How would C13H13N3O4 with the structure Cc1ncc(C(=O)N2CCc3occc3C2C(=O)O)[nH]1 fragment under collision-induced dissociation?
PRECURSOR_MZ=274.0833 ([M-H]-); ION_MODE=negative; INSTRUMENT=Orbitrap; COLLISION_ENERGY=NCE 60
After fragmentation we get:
质荷比,相对强度,归属
81.0458,1.00,C4H5N2-
41.9984,0.26,CNO-
122.0614,0.14,C7H8NO-
95.0503,0.09,C6H7O-
120.0457,0.05,C7H6NO-
93.0347,0.04,C6H5O-
124.0518,0.03,C5H6N3O-
106.0413,0.03,C5H4N3-
136.0520,0.03,C6H6N3O-
66.0348,0.03,C4H4N-
107.0378,0.03,C6H5NO-
104.0507,0.02,C7H6N-
94.0664,0.02,C6H8N-
92.0506,0.02,C6H6N-
146.0728,0.02,C8H8N3-
80.0380,0.02,C4H4N2-
